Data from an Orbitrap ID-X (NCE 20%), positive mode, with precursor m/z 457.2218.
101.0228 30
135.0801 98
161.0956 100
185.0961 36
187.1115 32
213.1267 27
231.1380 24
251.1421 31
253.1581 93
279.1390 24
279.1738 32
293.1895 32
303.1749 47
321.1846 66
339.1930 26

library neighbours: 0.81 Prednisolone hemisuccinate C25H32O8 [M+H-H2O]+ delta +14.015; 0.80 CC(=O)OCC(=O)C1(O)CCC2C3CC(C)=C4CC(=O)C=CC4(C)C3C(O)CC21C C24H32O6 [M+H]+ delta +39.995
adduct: [M+H-H2O]+
neutral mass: 474.2254
formula: C26H34O8
fragments: 253.1581 C18H21O+; 161.0956 C11H13O+; 135.0801 C9H11O+
rdbe: 10
name: Methylprednisolone hemisuccinate
smiles: C12CCC(O)(C(=O)COC(=O)CCC(=O)O)C1(C)CC(O)C1C2CC(C)C2=CC(=O)C=CC21C
